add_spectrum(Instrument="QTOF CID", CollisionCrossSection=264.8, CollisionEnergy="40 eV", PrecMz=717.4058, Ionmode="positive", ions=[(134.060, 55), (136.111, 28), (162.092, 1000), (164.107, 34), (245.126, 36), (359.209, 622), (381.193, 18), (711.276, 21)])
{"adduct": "[2M+H]+", "neutral_mass": "358.2005", "formula": "C19H26N4O3", "precursor_ion": "C38H53N8O6+", "fragments": "359.209 C19H27N4O3+; 164.107 C10H14NO+; 162.092 C10H12NO+; 134.060 C8H8NO+", "smiles": "CCn1cc(OC2COCC2NC(=O)c2ccn(C)c2C2CCC2)cn1"}
